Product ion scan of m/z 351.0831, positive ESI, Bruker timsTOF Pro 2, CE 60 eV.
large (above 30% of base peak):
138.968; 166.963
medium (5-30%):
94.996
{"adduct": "[M+H]+", "neutral_mass": "350.0759", "formula": "C16H18N2O3S2", "groups": "carboxylic acid; amide; tertiary amine; piperazine; thiophene", "smiles": "O=C(O)C(C1CC1)N1CCN(C(=O)c2cc3sccc3s2)CC1"}
